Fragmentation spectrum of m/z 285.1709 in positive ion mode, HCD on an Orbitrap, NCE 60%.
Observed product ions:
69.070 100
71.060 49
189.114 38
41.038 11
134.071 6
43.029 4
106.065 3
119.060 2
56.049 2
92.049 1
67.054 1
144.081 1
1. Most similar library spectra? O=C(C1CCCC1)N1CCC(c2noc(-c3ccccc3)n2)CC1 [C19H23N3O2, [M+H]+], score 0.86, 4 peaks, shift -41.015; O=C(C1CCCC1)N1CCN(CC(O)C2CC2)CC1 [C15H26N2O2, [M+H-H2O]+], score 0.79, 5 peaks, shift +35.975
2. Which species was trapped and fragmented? [M+H]+
3. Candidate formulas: C16H20N4O (-0.3 ppm), C11H20F4N4 (+4.3 ppm), C13H21FN4O2 (-4.3 ppm); 8 CHNOPSFCl formulas within 5 ppm
4. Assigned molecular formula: C16H20N4O
5. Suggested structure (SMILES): CCc1nc(-c2ccccc2NC(=O)C2CCCC2)n[nH]1
